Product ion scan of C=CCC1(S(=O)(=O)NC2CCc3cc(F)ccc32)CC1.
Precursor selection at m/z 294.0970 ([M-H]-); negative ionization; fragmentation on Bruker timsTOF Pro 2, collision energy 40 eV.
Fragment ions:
63.9622;19
64.9698;30
75.0233;4
95.0308;58
133.0452;52
147.0502;5
148.0570;89
150.0728;100
164.0517;4
196.0231;5
214.0341;24
Collision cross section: 165.8
